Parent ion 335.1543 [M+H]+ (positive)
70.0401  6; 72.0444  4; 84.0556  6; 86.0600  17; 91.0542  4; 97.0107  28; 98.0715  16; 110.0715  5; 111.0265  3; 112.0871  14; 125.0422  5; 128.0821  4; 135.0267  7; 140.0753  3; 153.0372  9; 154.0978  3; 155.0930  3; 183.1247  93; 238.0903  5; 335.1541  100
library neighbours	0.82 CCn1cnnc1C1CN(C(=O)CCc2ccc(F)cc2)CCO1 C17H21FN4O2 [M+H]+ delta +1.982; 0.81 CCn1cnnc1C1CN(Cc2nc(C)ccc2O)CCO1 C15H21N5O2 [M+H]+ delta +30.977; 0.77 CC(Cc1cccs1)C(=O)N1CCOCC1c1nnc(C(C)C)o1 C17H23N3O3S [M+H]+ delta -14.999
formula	C16H22N4O2S
smiles	CCn1cnnc1C1CN(C(=O)CCCc2cccs2)CCO1
name	1-[2-(4-ethyl-4H-1,2,4-triazol-3-yl)morpholin-4-yl]-4-(thiophen-2-yl)butan-1-one
instrument	Bruker timsTOF Pro 2
collision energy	stepped 20/40/60 eV
ccs	172.3
